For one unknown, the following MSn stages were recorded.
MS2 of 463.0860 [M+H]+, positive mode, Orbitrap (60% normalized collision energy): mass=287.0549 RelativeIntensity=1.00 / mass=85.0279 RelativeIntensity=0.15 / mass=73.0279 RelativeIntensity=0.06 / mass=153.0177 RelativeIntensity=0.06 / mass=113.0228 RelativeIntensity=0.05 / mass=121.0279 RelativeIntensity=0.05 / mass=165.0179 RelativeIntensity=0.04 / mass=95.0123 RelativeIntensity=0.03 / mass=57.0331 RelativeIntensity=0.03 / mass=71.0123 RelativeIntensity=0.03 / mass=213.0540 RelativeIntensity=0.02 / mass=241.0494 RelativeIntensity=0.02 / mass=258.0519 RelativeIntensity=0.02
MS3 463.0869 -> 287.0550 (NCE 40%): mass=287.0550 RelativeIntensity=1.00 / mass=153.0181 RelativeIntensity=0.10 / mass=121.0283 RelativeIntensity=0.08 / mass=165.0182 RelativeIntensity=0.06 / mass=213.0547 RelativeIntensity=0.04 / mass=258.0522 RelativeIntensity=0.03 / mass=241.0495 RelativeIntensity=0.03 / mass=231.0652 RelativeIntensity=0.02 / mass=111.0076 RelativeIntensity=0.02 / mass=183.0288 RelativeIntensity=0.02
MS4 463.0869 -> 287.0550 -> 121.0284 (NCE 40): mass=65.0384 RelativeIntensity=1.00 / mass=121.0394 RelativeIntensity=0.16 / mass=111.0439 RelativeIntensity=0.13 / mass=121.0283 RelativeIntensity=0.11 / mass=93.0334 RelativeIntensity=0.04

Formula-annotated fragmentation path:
C21H19O12+ -(C6H8O6)-> C15H11O6+
1. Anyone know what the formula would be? C21H18O12
2. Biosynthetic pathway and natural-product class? Shikimates and Phenylpropanoids > Flavonoids > Flavonols
3. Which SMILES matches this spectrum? O=C(O)C1OC(Oc2c(-c3ccc(O)cc3)oc3cc(O)cc(O)c3c2=O)C(O)C(O)C1O
4. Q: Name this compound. Kaempferol 3-O-glucuronide
